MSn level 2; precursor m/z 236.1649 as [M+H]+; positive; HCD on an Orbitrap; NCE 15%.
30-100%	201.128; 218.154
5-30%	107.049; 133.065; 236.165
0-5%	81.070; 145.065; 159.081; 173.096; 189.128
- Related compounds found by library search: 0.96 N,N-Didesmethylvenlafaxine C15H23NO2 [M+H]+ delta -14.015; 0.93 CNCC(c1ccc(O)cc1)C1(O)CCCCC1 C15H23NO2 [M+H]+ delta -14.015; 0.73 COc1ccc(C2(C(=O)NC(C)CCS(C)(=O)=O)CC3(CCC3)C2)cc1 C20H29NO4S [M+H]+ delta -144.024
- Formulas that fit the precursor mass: C7H21N7S (-1.2 ppm), C14H21NO2 (+1.7 ppm), C11H22FNO3 (-3.2 ppm)
- What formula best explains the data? C14H21NO2
- Identify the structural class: Organic oxygen compounds > Organooxygen compounds > Alcohols and polyols
- Translate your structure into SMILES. C1CCCCC1(O)C(CN)c1ccc(O)cc1
